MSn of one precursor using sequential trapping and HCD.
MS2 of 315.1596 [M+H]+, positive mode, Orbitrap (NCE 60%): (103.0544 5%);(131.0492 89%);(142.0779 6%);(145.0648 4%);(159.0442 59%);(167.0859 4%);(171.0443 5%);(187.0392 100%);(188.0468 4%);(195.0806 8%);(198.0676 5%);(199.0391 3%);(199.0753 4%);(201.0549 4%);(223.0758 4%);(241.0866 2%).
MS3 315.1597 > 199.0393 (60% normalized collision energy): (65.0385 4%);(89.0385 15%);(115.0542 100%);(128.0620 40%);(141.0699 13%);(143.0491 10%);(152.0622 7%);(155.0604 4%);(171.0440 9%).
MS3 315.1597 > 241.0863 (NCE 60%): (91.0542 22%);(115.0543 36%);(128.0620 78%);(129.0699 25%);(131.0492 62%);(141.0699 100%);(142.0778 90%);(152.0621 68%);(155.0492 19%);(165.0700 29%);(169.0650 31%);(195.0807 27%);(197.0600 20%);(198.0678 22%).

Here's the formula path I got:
C19H23O4+ -(C7H16O)-> C12H7O3+
C19H23O4+ -(C4H10O)-> C15H13O3+
Question: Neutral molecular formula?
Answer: C19H22O4
Question: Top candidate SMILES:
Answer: c12oc(=O)ccc1cc1c(c2CC=C(C)C)OC(C(C)(C)O)C1
